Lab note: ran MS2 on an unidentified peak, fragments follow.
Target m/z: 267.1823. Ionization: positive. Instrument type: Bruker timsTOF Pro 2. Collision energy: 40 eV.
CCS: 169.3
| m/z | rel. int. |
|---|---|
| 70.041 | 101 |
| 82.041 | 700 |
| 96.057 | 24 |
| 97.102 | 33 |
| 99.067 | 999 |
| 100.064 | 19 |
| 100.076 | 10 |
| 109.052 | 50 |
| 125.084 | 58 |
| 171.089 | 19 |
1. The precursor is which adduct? [M+H]+
2. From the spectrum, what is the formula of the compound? C13H22N4O2
3. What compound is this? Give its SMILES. CC(OC1CCCCCC1)C(=O)NCc1nnc[nH]1
